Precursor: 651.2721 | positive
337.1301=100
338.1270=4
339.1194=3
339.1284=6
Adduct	[2M+Na]+
Neutral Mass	314.1413
Formula	C13H22N4O3S
Fragments	337.1301 C13H22N4NaO3S+
Smiles	C1C(C)CCCC1NC(=O)CCn1cc(S(N)(=O)=O)cn1
Instrument	Bruker timsTOF Pro 2
Collision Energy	40 eV
Ccs	238.7
